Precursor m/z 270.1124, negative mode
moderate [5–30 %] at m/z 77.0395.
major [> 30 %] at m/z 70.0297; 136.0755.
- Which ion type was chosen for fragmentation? [M-H]-
- Which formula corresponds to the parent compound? C16H17NO3
- Canonical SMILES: O=C(O)c1cccc(CNC(=O)C2CC3C=CC2C3)c1
- Instrument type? Bruker timsTOF Pro 2
- Which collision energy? 60 eV
- Collision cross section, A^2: 173.8
